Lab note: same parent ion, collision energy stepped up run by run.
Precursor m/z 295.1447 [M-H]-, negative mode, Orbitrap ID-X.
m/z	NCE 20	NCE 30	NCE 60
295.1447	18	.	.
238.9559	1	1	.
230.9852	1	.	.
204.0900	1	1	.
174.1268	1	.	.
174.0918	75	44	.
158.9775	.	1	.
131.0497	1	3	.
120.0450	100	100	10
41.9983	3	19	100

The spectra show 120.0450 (C7H6NO-) as the strongest signal at low energy, with 41.9983 (CNO-) taking its place at high energy.
Question: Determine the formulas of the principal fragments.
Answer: 174.0918 C11H12NO-, 120.0450 C7H6NO-, 41.9983 CNO-
Question: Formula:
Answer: C18H20N2O2
Question: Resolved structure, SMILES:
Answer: CCNC(=O)C(Cc1ccccc1)NC(=O)c1ccccc1
